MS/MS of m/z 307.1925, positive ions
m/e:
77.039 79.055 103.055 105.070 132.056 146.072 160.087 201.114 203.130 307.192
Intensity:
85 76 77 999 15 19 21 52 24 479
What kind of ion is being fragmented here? [M+H]+
Neutral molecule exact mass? 306.1844
Best-fit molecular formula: C19H22N4
Composition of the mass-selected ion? C19H23N4+
Marker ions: 77.039 = phenyl
What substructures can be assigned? tertiary amine; nitrile; benzene ring; pyridine
Elucidated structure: Cc1ccc(CN2CCCN(c3ncccc3C#N)CC2)cc1
MS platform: Bruker timsTOF Pro 2
Which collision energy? stepped 20/40/60 eV
CCS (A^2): 172.0
